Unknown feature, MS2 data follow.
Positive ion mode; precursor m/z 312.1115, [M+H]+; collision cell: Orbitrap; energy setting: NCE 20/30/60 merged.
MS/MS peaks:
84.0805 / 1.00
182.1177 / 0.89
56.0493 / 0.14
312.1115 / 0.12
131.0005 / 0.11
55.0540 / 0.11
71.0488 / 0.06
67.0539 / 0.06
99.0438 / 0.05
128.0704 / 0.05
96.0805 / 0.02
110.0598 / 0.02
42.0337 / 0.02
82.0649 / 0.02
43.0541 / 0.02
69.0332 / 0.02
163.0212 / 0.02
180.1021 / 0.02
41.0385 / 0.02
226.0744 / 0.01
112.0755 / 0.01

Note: [M+H]+ assumed; M = 312.1115 - 1.0073 = 311.1042 Da.
Formula: C14H18ClN3O3, +1.8 ppm, RDBE 7 (one of 19 candidates at 5 ppm).
Interpretation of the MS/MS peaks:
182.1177 C10H16NO2+, loss of C4H3ClN2O
131.0005 C4H4ClN2O+, loss of C10H15NO2
128.0704 C6H10NO2+, loss of C8H9ClN2O
99.0438 C5H7O2+, loss of C9H12ClN3O
84.0805 C5H10N+, loss of C9H9ClN2O3; tetrahydropyridinium (piperidine type)
71.0488 C4H7O+, loss of C10H12ClN3O2
67.0539 C5H7+, loss of C9H12ClN3O3
56.0493 C3H6N+, loss of C11H13ClN2O3
55.0540 C4H7+, loss of C10H12ClN3O3
Annotation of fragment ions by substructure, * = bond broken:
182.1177 *C1CCN(C(=O)C2CCCO2)CC1
131.0005 *Oc1ncc(Cl)cn1
99.0438 *C(=O)C1CCCO1
84.0805 *C1CCN(*)CC1
ID: O=C(C1CCCO1)N1CCC(Oc2ncc(Cl)cn2)CC1  FORMULA: C14H18ClN3O3
